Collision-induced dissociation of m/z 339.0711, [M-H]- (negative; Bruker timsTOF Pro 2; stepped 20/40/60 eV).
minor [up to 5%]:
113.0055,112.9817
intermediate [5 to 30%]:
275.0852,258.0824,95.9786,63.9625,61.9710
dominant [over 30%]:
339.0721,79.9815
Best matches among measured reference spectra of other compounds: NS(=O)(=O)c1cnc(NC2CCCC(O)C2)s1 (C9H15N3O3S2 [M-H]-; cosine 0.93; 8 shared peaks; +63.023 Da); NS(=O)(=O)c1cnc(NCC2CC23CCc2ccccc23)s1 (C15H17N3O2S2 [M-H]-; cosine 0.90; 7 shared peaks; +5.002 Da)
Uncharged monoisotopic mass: 340.0776
Molecular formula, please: C12H16N6O2S2
Which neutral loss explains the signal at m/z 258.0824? H3NO2S
Structural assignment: n1cccnc1N1CCC(Nc2ncc(S(N)(=O)=O)s2)CC1
